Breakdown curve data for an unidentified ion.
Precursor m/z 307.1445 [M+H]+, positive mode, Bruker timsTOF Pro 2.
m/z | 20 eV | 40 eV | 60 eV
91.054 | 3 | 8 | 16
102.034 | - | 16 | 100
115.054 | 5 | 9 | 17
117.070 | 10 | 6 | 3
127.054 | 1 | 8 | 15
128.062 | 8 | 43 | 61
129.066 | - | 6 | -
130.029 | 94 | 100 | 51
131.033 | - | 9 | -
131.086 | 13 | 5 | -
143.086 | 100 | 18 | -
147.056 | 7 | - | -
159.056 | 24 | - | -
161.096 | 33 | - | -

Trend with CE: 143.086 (C11H11+) dominant early, 102.034 (C7H4N+) dominant late.
- Which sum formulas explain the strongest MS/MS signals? 161.096 C11H13O+; 159.056 C9H7N2O+; 143.086 C11H11+; 131.086 C10H11+; 130.029 C8H4NO+; 128.062 C10H8+; 127.054 C10H7+; 117.070 C9H9+
- Identify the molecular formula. C19H18N2O2
- Putative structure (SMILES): N#Cc1cccc(C(=O)NCC2CCOC2c2ccccc2)c1
